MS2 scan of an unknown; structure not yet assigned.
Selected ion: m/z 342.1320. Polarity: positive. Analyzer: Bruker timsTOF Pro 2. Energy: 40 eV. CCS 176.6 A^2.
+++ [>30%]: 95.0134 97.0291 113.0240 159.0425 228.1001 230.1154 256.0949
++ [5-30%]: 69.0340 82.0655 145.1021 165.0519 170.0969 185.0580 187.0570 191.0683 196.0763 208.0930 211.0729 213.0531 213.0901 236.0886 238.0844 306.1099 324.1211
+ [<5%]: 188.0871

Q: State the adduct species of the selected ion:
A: [M+H]+
Q: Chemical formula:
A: C17H18F3NO3
Q: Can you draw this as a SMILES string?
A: O=C(O)C1(C(=O)N2CCCC(c3cccc(C(F)(F)F)c3)C2)CC1
